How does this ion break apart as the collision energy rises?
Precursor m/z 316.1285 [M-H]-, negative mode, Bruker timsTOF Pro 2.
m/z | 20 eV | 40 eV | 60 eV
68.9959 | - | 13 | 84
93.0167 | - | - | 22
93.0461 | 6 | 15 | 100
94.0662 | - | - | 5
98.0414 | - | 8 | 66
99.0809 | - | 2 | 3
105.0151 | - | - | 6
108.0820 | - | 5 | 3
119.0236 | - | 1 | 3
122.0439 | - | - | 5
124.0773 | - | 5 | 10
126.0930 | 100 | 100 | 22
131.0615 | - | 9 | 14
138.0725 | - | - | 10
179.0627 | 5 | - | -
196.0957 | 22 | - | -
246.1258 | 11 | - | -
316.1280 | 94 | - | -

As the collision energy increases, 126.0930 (C7H12NO-) gives way to 93.0461 (C5H5N2-) as the dominant ion.
{"fragments": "246.1258 C13H16N3O2-, 196.0957 C8H13F3NO-, 131.0615 C8H7N2-, 126.0930 C7H12NO-, 93.0461 C5H5N2-, 93.0167 C3H3F2O-, 68.9959 CF3-", "formula": "C14H18F3N3O2", "smiles": "CC1(C)CN(C(=O)Nc2cccnc2)CC(C)(C(F)(F)F)O1"}
